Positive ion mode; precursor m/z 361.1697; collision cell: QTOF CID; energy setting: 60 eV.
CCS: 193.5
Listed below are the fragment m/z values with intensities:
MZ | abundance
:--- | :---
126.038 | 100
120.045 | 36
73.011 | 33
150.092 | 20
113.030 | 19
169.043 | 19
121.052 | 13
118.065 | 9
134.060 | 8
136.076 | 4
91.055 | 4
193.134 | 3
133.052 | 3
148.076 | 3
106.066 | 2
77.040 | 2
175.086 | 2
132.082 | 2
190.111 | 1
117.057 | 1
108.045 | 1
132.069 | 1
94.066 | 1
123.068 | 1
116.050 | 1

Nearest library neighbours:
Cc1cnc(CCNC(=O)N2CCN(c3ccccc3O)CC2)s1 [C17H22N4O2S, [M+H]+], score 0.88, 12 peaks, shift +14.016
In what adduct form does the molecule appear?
[M+H]+
Neutral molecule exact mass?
360.1620
Formulas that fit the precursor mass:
C13H27F2N2O5P (-0.4 ppm), C16H18F2N8 (+0.5 ppm), C18H24N4O2S (+1.2 ppm), C13H25ClN8S (+3.6 ppm); 74 CHNOPSFCl formulas within 10 ppm
So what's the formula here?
C18H24N4O2S
Write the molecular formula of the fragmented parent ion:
C18H25N4O2S+
Inferred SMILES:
COc1ccccc1N1CCN(C(=O)NCCc2ncc(C)s2)CC1
